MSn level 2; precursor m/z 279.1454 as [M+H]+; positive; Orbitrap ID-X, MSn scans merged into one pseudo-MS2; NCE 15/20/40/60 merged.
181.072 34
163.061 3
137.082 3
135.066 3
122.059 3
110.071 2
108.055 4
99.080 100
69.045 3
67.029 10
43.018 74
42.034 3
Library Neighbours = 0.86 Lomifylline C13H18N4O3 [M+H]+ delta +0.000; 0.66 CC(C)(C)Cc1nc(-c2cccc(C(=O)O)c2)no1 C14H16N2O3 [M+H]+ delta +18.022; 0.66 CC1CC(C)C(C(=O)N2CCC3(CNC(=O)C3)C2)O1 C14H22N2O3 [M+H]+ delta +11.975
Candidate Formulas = C13H18N4O3 (+0.8 ppm), C11H20F2N4S (+1.6 ppm), C13H26O2S2 (+2.5 ppm); 5 CHNOPSFCl formulas within 5 ppm
Formula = C13H18N4O3
Smiles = CC(=O)CCCCOc1nc(=O)n(C)c2ncn(C)c12
